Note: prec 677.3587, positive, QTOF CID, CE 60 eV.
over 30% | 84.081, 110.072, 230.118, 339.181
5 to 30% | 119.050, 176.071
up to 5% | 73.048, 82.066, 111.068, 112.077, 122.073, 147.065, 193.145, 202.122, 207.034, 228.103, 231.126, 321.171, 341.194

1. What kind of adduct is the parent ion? [2M+H]+
2. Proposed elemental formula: C19H22N4O2
3. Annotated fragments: 339.181 C19H23N4O2+; 230.118 C14H16NO2+; 119.050 C8H7O+; 110.072 C5H8N3+; 84.081 C5H10N+
4. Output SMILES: CN(c1cccnn1)C1CCN(C(=O)C2Cc3ccccc3O2)CC1
